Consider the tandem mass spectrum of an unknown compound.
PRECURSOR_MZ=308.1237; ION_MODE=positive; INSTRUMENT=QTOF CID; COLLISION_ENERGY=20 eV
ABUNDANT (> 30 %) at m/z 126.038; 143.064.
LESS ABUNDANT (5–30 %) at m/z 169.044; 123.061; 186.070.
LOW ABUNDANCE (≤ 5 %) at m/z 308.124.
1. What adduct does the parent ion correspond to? [M+H]+
2. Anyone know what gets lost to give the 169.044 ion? C8H10FN
3. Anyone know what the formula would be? C15H18FN3OS
4. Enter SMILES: Cc1csc(C(C)NC(=O)NC(C)c2ccc(F)cc2)n1
